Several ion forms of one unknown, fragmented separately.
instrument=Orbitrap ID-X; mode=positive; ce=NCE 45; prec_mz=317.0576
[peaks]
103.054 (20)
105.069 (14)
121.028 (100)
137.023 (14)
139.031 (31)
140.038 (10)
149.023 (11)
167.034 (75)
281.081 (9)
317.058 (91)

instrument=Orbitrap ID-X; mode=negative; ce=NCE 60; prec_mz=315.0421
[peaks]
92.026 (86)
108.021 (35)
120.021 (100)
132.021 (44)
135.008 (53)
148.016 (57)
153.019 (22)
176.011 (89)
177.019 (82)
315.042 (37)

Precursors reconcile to 316.0503 from 317.0576 as [M+H]+, 316.0494 from 315.0421 as [M-H]-.
FORMULA: C17H13ClO4
FRAGMENTS: from the [M+H]+ precursor, 149.023 C8H5O3+; 140.038 C8H9Cl+; 139.031 C8H8Cl+; 105.069 C8H9+; 103.054 C8H7+
SMILES: c1cc2c(=O)c(Oc3cc(C)c(Cl)c(C)c3)coc2cc1O
NAME: 3-(4-chloro-3,5-dimethylphenoxy)-7-hydroxy-4H-chromen-4-one
